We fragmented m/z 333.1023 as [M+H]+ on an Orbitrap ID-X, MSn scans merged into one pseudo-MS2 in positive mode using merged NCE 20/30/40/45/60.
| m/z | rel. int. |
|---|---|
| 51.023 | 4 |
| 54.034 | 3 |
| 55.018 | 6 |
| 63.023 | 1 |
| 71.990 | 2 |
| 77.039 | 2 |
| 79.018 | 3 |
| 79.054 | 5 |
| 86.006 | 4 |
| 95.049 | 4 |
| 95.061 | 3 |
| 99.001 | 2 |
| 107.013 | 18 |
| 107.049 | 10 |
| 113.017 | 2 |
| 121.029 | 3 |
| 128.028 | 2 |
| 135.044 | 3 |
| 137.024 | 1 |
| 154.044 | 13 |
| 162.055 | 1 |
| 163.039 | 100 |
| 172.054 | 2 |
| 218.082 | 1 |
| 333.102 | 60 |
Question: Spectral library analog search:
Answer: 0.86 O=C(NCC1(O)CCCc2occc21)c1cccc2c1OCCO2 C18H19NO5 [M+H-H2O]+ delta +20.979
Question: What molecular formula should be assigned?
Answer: C15H16N4O3S
Question: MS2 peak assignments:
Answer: 163.039 C9H7O3+, 154.044 C6H8N3S+, 107.049 C7H7O+, 107.013 C6H3O2+, 95.049 C6H7O+, 79.054 C6H7+, 79.018 C5H3O+, 55.018 C3H3O+
Question: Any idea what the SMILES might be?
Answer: Cc1nnc(N2CC(NC(=O)c3cccc4c3OCCO4)C2)s1
